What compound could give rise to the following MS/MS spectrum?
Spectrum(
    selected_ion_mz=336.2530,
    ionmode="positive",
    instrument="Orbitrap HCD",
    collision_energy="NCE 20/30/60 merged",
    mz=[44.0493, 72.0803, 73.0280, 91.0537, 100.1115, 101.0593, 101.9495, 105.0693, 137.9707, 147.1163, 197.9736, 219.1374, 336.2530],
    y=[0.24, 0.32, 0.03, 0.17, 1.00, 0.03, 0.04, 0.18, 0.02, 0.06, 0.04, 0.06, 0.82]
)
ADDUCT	[M+H]+
FORMULA	C20H33NO3
GROUPS	ester, tertiary amine, benzene ring
NAME	Oxeladin
SMILES	C(CN(CC)CC)OCCOC(=O)C(CC)(CC)c1ccccc1
